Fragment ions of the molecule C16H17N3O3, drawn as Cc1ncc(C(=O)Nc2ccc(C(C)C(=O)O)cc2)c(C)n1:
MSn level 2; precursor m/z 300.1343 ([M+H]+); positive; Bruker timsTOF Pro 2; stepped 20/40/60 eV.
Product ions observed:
80.0506:3%|94.0298:18%|107.0612:7% [C6H7N2+]|120.0818:4% [C8H10N+]|135.0563:40% [C7H7N2O+]|185.0717:3%|196.0767:3%|213.1031:4%|242.0822:4%|254.1295:33% [C15H16N3O+]|259.1084:16%|300.1348:100% [C16H18N3O3+]
